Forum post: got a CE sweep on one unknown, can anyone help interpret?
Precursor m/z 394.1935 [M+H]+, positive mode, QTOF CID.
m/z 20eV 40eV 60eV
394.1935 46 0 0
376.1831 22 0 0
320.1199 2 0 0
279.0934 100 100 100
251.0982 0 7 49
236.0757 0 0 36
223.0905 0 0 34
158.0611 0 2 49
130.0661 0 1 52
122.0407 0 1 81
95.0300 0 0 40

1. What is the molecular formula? C23H24FN3O2
2. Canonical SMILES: Cc1cccc(-c2nn(-c3ccc(F)cc3)cc2C(=O)N2CCC(C)(O)CC2)c1
